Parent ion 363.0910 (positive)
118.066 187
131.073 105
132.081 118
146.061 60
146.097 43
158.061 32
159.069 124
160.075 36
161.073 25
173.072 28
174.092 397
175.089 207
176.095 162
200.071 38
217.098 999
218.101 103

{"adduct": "[M+H]+", "candidate_formulas": "C12H24Cl2N2O4S (+0.9 ppm), C18H16ClFN2O3 (+1.0 ppm), C13H17Cl2FN6O (+3.4 ppm), C10H17F3N4O5S (-9.5 ppm); 129 CHNOPSFCl formulas within 10 ppm", "formula": "C18H16ClFN2O3", "fragments": "176.095 C10H12N2O+, 174.092 C11H12NO+, 118.066 C8H8N+", "groups": "amide; benzene ring; aryl fluoride; aryl chloride", "name": "1-[2-(2-chloro-4-fluorophenoxy)acetyl]-1,2,3,4-tetrahydroquinoline-5-carboxamide", "smiles": "NC(=O)c1cccc2c1CCCN2C(=O)COc1ccc(F)cc1Cl", "instrument": "Bruker timsTOF Pro 2", "collision_energy": "40 eV", "ccs": "183.0"}
